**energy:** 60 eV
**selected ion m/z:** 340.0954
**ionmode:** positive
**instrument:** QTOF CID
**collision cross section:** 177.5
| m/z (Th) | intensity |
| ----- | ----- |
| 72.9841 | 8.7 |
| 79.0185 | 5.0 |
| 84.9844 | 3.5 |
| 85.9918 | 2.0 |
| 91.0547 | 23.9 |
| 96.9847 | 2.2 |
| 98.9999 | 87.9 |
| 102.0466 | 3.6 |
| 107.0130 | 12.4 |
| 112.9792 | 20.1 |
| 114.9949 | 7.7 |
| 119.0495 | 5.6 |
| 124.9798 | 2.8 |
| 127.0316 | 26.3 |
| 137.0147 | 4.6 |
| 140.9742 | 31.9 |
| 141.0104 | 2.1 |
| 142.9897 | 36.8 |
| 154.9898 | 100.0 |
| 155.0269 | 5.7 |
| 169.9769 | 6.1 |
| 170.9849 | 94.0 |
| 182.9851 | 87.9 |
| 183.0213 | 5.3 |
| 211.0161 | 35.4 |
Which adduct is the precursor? [M+H]+
What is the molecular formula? C16H18ClNO5
Compound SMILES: COC(=O)C1CCCN1C(=O)c1cc(Cl)c2c(c1)OCCCO2
